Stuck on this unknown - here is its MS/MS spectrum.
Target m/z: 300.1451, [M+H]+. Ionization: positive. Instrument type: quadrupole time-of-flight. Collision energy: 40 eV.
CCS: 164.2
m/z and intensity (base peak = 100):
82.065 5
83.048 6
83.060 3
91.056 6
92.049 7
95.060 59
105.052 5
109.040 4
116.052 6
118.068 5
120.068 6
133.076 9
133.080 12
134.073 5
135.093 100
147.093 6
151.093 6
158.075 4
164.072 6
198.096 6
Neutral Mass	299.1382
Precursor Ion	C15H18N5O2+
Fragments	135.093 C8H11N2+; 133.076 C8H9N2+; 120.068 C7H8N2+; 95.060 C5H7N2+; 92.049 C6H6N+
Formula	C15H17N5O2
Smiles	Cn1cc(C2CCCN2Cc2nc(-c3ccoc3)no2)cn1
